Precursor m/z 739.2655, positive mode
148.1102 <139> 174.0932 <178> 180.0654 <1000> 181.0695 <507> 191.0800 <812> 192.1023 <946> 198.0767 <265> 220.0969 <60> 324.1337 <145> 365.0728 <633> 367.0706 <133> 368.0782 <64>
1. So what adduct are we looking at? [2M+H]+
2. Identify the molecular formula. C17H18F3N3O3
3. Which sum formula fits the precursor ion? C34H37F6N6O6+
4. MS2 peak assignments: 220.0969 C12H14NO3+, 192.1023 C11H14NO2+, 180.0654 C9H10NO3+, 148.1102 C10H14N+
5. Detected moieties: carboxylic acid; amide; benzene ring; pyrazole; trifluoromethyl
6. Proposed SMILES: Cc1cn(C(C)(C)C(=O)Nc2cccc(CC(=O)O)c2)nc1C(F)(F)F
7. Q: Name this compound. 2-(3-{2-methyl-2-[4-methyl-3-(trifluoromethyl)-1H-pyrazol-1-yl]propanamido}phenyl)acetic acid
8. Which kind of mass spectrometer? Bruker timsTOF Pro 2
9. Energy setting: 60 eV
10. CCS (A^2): 251.9
